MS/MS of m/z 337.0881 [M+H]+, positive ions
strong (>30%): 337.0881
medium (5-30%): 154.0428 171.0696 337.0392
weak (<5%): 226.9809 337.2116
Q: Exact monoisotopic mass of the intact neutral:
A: 336.0812
Q: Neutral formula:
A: C15H17ClN4OS
Q: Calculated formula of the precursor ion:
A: C15H18ClN4OS+
Q: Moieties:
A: amide; benzene ring; aryl chloride
Q: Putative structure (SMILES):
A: C1(NC(=O)CCc2cccc(Cl)c2)CN(c2nnc(C)s2)C1
Q: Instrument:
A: Orbitrap ID-X
Q: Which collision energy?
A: NCE 20
